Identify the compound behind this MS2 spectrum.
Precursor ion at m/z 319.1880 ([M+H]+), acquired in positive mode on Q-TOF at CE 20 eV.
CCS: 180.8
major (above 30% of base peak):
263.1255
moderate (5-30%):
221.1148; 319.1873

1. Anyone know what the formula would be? C15H22N6O2
2. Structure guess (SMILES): CC(=O)N1CCN(c2nc3c(cnn3C(C)(C)C)c(=O)[nH]2)CC1
